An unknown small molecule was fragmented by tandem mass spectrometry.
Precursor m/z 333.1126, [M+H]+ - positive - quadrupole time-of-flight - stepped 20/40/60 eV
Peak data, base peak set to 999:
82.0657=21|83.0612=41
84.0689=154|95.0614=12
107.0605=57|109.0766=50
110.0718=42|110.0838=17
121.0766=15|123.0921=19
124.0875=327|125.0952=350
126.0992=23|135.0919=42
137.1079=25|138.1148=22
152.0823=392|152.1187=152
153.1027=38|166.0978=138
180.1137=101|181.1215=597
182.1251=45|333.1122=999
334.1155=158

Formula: C16H17ClN4O2
Groups: amide; nitrile; benzene ring; pyrazole; aryl chloride
Smiles: N(C(=O)C(C)Oc1ccc(C#N)cc1Cl)c1c(C)nn(C)c1C
